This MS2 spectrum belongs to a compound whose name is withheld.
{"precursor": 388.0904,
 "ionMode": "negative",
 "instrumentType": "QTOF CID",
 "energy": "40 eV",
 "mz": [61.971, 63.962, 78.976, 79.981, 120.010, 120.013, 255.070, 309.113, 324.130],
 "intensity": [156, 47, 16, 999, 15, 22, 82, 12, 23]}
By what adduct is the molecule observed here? [M-H]-. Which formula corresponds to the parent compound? C17H19N5O2S2. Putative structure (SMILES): c1(-c2cccnc2)nc(N2CCC(S(N)(=O)=O)C2)c2c(C)c(C)sc2n1.
